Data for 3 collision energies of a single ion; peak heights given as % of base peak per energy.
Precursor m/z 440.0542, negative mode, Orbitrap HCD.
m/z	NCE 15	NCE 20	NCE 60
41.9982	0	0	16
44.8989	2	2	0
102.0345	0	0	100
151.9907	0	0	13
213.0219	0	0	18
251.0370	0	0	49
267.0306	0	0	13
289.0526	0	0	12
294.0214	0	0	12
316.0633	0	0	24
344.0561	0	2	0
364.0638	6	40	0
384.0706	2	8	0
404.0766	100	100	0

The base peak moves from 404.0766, C20H14ClF3N3O-, at the lowest energy to 102.0345, C7H4N-, at the highest.
- Give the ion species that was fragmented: [M+Cl]-
- Neutral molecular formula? C20H15ClF3N3O
- Give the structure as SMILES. C1CC1C1(c2ccc(C#N)cc2)c2cc(Cl)ccc2NC(=O)N1CC(F)(F)F
